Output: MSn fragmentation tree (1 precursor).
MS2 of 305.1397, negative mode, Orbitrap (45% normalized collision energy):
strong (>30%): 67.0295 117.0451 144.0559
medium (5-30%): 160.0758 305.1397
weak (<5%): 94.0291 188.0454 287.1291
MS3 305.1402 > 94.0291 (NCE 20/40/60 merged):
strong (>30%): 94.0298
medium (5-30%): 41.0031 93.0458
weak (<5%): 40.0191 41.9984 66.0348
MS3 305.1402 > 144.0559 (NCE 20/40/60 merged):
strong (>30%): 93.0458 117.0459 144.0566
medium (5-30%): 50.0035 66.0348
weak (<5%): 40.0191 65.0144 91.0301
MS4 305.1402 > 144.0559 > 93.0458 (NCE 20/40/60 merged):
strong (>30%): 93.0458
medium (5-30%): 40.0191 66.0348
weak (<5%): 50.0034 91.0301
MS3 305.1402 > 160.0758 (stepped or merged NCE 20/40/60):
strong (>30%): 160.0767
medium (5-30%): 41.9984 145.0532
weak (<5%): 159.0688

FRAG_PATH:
C18H17N4O- -(C10H11NO)-> C8H6N3- -(C3HN)-> C5H5N2-
C18H17N4O- -(C8H7N3)-> C10H10NO-
- So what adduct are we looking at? [M-H]-
- Give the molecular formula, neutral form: C18H18N4O
- SMILES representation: c1c(C)cc(C)c(NC(=O)c2ccc(-n3cccn3)nc2)c1C
